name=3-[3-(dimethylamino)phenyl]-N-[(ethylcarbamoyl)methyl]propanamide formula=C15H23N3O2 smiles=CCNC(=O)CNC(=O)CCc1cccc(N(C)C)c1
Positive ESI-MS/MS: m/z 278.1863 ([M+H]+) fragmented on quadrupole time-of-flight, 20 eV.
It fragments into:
278.186 (15), 233.129 (34), 205.135 (3), 176.108 (100), 148.112 (5), 134.097 (10), 103.087 (3)
Ion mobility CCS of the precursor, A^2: 162.5
